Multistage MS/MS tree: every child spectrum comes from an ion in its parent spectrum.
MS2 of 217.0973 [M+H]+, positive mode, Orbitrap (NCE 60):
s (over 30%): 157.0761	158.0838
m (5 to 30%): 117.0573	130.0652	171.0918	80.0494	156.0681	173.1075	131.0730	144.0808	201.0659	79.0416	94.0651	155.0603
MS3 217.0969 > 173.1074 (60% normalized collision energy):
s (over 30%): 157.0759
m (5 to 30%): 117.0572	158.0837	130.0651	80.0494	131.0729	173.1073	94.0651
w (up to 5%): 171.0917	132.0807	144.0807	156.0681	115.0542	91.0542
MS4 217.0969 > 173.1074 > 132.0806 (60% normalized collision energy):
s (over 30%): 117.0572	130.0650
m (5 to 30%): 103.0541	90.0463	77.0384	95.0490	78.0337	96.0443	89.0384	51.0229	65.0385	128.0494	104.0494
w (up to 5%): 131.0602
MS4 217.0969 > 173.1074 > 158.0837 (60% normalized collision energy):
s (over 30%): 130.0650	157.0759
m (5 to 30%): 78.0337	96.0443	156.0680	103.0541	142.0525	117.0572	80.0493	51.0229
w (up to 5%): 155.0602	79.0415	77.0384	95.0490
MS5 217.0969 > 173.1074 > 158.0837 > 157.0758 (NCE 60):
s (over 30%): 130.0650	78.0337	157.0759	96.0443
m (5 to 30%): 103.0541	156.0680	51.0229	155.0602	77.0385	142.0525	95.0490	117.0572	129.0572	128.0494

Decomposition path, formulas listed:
C12H13N2O2+ -(CO2)-> C11H13N2+ -(C2H3N)-> C9H10N+
C12H13N2O2+ -(CO2)-> C11H13N2+ -(CH3)-> C10H10N2+ -(H)-> C10H9N2+
1. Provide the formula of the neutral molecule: C12H12N2O2
2. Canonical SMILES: Cc1cc(C(=O)O)c(C)n1-c1cccnc1
